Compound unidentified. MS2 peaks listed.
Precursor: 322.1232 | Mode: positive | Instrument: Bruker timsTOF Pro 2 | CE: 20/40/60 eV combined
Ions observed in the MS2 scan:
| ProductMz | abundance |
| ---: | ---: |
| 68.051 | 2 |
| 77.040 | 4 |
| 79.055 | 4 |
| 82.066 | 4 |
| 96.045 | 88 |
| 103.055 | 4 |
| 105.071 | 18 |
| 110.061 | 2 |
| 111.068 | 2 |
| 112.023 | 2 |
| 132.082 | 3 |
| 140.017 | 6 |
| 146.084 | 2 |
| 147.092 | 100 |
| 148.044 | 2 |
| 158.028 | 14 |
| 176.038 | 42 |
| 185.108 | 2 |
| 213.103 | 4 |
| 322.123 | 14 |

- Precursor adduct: [M+H]+
- Formula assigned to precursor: C15H20N3O3S+
- Calculated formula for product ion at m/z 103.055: C8H7+
- Which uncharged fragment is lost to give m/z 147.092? C6H9NO3S
- Elemental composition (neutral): C15H19N3O3S
- Which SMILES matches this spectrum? n1oc(CC2CNCCS2(=O)=O)nc1-c1cc(C)cc(C)c1
